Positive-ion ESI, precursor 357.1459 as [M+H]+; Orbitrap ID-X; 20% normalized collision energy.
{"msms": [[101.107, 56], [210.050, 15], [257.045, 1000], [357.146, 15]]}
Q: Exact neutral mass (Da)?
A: 356.1381
Q: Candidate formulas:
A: C20H24N2S2 (+1.5 ppm), C19H20N2O5 (+3.9 ppm), C11H21F5N2O5 (+4.4 ppm), C15H26ClFO6 (-4.4 ppm); 41 CHNOPSFCl formulas within 5 ppm
Q: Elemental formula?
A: C20H24N2S2
Q: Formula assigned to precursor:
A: C20H25N2S2+
Q: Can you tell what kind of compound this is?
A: Dibenzothiepins
Q: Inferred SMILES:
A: CSc1ccc2c(c1)C(N1CCN(C)CC1)Cc1ccccc1S2
